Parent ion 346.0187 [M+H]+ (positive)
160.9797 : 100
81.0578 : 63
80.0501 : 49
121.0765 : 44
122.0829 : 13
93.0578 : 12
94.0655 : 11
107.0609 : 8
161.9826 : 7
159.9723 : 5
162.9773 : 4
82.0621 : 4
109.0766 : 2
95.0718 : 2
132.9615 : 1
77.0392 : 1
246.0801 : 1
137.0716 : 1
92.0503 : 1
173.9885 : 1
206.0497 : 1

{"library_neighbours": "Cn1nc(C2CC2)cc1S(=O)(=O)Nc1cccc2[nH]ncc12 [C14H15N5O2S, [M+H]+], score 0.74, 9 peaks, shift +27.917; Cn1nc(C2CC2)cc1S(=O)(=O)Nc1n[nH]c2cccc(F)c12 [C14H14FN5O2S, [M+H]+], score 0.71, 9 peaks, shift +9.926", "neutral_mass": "345.0106", "formula": "C13H13Cl2N3O2S", "rdbe": "8", "name": "3-cyclopropyl-N-(2,6-dichlorophenyl)-1-methyl-1H-pyrazole-5-sulfonamide", "smiles": "c1c(C2CC2)nn(C)c1S(=O)(=O)Nc1c(Cl)cccc1Cl", "instrument": "Bruker timsTOF Pro 2", "collision_energy": "40 eV", "ccs": "171.7"}
